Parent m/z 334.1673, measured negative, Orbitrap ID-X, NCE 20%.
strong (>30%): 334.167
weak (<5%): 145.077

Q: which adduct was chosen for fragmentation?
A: [M-H]-
Q: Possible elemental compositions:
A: C19H21N5O (-0.1 ppm), C19H29NS2 (+1.3 ppm), C18H25NO5 (+3.9 ppm); 13 CHNOPSFCl formulas within 5 ppm
Q: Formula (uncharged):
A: C19H21N5O
Q: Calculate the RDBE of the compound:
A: 12
Q: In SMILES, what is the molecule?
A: Cc1ccc(Nc2n[nH]nc2C(=O)N(C)Cc2ccccc2)cc1C
